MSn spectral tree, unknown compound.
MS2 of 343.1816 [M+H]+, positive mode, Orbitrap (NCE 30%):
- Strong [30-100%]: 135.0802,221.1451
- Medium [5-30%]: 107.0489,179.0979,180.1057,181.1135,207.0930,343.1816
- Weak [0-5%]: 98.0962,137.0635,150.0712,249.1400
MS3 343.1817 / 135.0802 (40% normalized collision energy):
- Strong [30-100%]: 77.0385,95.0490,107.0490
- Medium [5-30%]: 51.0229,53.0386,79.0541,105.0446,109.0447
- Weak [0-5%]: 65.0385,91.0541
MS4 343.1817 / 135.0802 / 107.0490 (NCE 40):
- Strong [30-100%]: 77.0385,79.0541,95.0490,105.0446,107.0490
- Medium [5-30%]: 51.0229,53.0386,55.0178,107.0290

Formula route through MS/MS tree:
C20H24FN2O2+, minus C11H13FN2O gives C9H11O+, minus C2H4 gives C7H7O+
- From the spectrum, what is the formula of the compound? C20H23FN2O2
- Which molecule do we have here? 1-(4-fluorophenyl)-4-(2-phenoxybutanoyl)piperazine
- Connectivity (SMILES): CCC(Oc1ccccc1)C(=O)N1CCN(c2ccc(F)cc2)CC1
